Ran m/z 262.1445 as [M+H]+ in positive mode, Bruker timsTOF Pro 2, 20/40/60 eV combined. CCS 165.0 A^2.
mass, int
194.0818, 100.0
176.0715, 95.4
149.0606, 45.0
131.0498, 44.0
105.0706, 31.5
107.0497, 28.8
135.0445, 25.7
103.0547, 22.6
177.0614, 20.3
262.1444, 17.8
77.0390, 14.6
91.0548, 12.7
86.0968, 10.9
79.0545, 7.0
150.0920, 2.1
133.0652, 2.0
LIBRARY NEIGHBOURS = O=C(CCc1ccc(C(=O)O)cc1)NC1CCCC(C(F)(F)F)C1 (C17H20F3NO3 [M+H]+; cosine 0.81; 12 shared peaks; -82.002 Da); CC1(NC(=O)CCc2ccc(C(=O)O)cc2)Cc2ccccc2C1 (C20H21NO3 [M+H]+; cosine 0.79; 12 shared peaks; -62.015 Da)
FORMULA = C15H19NO3
DIAGNOSTIC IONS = 91.0548 = benzyl/tropylium; 77.0390 = phenyl
SMILES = CC1(NC(=O)CCc2ccc(C(=O)O)cc2)CCC1
